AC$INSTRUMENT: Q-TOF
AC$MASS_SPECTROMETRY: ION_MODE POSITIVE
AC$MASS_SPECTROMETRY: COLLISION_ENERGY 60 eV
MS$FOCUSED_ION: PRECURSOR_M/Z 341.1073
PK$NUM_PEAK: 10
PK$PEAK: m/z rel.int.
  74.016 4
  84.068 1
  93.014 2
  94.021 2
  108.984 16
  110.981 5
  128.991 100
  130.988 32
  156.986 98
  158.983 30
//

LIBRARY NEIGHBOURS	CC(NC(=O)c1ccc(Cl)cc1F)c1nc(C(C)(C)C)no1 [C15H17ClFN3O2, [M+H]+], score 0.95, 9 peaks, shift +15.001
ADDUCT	[M+H]+
FORMULA	C16H18ClFN2O3
RDBE	8
SMILES	CC1CC(N2CCN(C(=O)c3ccc(F)cc3Cl)CC2)C(=O)O1
NAME	3-[4-(2-chloro-4-fluorobenzoyl)piperazin-1-yl]-5-methyloxolan-2-one
